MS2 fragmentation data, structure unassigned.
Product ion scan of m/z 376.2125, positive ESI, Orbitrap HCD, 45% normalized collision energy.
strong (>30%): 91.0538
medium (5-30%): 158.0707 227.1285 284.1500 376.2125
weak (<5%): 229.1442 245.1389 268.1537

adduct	[M+H]+
fragments	284.1500 C15H18N5O+; 158.0707 C9H8N3+; 91.0538 C7H7+
formula	C22H25N5O
groups	amide; benzene ring; pyridine; pyrrolidine; pyrimidine
smiles	Cc1cc(C)c2c(N3CCCC3)nc(C(=O)N(C)Cc3ccccc3)nc2n1
name	N-BENZYL-N,5,7-TRIMETHYL-4-(PYRROLIDIN-1-YL)PYRIDO[2,3-D]PYRIMIDINE-2-CARBOXAMIDE
